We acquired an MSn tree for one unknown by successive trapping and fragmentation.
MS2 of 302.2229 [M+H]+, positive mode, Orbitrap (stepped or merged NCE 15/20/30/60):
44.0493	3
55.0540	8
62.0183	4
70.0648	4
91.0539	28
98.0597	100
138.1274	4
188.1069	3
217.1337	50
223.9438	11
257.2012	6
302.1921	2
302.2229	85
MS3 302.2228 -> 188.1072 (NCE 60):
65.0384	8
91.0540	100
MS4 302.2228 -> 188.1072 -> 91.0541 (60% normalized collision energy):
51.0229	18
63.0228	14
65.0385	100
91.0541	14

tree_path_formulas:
C18H28N3O+ -(C6H14N2)-> C12H14NO+ -(C5H7NO)-> C7H7+
Q: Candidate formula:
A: C18H27N3O
Q: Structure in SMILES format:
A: NC(=O)C1(N2CCCCC2)CCN(Cc2ccccc2)CC1
